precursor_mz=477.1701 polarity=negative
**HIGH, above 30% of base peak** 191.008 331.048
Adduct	[M+Cl]-
Formula	C26H26N4O3
Instrument	Orbitrap ID-X
Collision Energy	60% (normalized)
